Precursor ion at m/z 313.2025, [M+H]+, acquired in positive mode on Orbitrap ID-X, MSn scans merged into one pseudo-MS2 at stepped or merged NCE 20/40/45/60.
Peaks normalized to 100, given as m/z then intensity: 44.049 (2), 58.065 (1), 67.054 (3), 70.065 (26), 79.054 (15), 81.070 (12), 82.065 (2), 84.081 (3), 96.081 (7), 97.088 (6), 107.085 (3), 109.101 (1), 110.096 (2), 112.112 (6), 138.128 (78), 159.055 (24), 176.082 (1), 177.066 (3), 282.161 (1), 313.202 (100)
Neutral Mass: 312.1950
Diagnostic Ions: 84.081 = tetrahydropyridinium (piperidine type)
Formula: C18H24N4O
Rdbe: 9
Smiles: c1(C(=O)NC2CC3CCCC(C2)N3C)nn(C)c2ccccc12
Name: granisetron
